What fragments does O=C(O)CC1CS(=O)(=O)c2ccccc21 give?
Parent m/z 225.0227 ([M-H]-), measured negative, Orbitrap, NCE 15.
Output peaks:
41.003	114
101.039	46
117.071	147
119.050	999
161.060	442
181.032	72
225.022	480
